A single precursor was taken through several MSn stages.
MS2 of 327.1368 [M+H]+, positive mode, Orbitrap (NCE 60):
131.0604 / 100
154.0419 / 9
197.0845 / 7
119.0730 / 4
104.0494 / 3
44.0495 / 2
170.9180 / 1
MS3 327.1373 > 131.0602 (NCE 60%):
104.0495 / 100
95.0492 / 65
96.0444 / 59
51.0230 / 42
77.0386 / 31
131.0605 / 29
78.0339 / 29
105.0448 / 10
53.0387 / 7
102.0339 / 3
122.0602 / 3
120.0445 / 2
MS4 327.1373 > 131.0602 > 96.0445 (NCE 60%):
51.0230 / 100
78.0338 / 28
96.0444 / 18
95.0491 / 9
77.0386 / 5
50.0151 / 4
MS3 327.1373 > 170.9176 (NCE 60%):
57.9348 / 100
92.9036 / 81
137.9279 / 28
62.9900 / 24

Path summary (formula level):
C18H20ClN4+ -(C10H13ClN2)-> C8H7N2+
{"formula": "C18H19ClN4", "class": "Piperazines", "smiles": "Clc1ccc(N2CCN(Cc3c[nH]c4ncccc34)CC2)cc1"}
